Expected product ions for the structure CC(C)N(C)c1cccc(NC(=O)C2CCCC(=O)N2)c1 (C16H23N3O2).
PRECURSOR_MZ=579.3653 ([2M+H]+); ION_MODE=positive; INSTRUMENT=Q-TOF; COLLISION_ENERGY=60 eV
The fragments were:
123.092 : 100 <C7H11N2+>
98.060 : 47 <C5H8NO+>
248.140 : 36 <C13H18N3O2+>
290.187 : 14 <C16H24N3O2+>
165.140 : 11 <C10H17N2+>
108.069 : 2
Collision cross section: 235.1
